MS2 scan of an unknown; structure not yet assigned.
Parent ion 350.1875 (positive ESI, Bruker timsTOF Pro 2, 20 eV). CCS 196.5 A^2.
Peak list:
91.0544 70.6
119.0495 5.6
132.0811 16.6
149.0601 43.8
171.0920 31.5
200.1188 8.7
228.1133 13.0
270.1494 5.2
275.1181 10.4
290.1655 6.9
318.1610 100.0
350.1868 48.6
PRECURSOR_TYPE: [M+H]+. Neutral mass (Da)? 349.1790. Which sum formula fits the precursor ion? C21H24N3O2+. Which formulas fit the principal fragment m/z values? 318.1610 C20H20N3O+, 171.0920 C11H11N2+, 149.0601 C9H9O2+, 132.0811 C9H10N+, 91.0544 C7H7+. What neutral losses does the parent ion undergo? CH4O (methanol) to 318.1610. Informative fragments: 91.0544 = benzyl/tropylium. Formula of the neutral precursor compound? C21H23N3O2. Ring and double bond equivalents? 12. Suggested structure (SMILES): COCc1ccc(C(=O)N(C)Cc2cnn(Cc3ccccc3)c2)cc1.
